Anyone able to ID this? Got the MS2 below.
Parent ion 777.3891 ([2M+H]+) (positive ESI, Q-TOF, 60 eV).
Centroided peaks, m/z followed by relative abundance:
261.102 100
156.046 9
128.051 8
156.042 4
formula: C23H24N4O2
smiles: CC(=O)N1CCN(Cc2ccc(NC(=O)c3nccc4ccccc34)cc2)CC1
